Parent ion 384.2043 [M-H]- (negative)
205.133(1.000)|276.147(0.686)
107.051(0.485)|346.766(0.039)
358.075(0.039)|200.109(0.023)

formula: C20H27N5O3
fragments: 276.147 C13H18N5O2-, 107.051 C7H7O-
rdbe: 10
groups: amide; carbamate; benzene ring; piperidine
smiles: CCCC(=O)N1CCC(c2n[nH]c(CNC(=O)OCc3ccccc3)n2)CC1
name: benzyl N-{[3-(1-butanoylpiperidin-4-yl)-1H-1,2,4-triazol-5-yl]methyl}carbamate
instrument: Bruker timsTOF Pro 2
collision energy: 40 eV
ccs: 227.7
